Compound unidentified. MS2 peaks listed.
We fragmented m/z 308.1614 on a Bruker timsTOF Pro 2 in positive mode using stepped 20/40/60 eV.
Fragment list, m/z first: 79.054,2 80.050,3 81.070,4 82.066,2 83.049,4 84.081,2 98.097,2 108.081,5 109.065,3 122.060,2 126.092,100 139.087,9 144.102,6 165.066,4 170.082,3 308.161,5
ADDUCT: [M+H]+
FORMULA: C15H21N3O4
NAME: 2-(1-{[(3-cyclopropyl-1,2-oxazol-5-yl)methyl]carbamoyl}piperidin-3-yl)acetic acid
SMILES: N1(C(=O)NCc2cc(C3CC3)no2)CCCC(CC(=O)O)C1
